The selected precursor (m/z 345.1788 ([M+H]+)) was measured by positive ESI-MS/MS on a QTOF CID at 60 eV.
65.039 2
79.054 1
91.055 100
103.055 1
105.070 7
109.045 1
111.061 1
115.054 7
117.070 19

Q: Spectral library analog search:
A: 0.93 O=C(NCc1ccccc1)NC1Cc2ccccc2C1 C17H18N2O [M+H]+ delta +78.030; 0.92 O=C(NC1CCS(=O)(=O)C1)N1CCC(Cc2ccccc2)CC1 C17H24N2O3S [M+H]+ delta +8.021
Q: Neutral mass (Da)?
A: 344.1712
Q: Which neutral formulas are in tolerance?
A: C17H23F3N2O2 (+1.0 ppm), C19H24N2O4 (-6.1 ppm), C11H26ClFN6O3 (-6.9 ppm), C23H21FN2 (+7.7 ppm); 50 CHNOPSFCl formulas within 10 ppm
Q: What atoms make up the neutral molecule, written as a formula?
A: C17H23F3N2O2
Q: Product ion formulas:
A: 117.070 C9H9+; 115.054 C9H7+; 105.070 C8H9+; 91.055 C7H7+
Q: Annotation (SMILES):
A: O=C(NC(CO)Cc1ccccc1)NC1CCCC(C(F)(F)F)C1
